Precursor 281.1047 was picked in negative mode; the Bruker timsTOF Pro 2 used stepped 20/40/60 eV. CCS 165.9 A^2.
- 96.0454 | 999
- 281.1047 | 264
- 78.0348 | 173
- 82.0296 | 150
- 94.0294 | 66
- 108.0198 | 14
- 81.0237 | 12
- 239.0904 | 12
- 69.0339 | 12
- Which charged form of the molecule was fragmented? [M-H]-
- Candidate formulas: C15H14N4O2 (+1.1 ppm), C8H14N10S (-1.4 ppm), C12H15FN4O3 (-3.0 ppm), C14H19ClN2O2 (-5.4 ppm), C10H14F4N4O (+5.7 ppm); 27 CHNOPSFCl formulas within 10 ppm
- Which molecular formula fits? C15H14N4O2
- Which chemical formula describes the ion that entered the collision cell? C15H13N4O2-
- Formula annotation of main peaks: 96.0454 C5H6NO-, 94.0294 C5H4NO-, 82.0296 C4H4NO-, 78.0348 C5H4N-
- SMILES: C(=O)(Cc1cc(C)on1)Nc1ccnn1-c1ccccc1
